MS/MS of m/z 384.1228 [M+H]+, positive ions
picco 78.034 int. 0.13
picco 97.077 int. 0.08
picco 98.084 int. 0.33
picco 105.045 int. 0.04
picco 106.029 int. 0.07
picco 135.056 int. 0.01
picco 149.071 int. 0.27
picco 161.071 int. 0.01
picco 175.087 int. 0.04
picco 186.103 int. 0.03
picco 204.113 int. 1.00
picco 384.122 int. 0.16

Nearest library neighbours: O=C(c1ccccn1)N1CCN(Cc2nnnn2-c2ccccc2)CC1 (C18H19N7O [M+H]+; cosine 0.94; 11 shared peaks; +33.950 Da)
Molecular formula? C19H18ClN5O2
Major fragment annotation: 204.113 C11H14N3O+, 149.071 C8H9N2O+, 98.084 C5H10N2+
Unsaturation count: 13
Structural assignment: O=C(c1ccccn1)N1CCN(Cc2nnc(-c3ccccc3Cl)o2)CC1
Instrument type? Bruker timsTOF Pro 2
Collision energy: stepped 20/40/60 eV
CCS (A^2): 188.3
